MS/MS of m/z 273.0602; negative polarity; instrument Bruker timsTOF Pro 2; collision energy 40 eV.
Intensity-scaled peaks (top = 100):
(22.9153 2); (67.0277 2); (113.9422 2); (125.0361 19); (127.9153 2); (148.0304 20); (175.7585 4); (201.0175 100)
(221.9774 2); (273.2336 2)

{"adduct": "[M-H]-", "formula": "C10H9F3N4O2", "fragments": "148.0304 C7H3FN3-, 125.0361 C5H5N2O2-", "smiles": "CN1C(=O)CN(c2ccc(C(F)(F)F)nn2)CC1=O"}
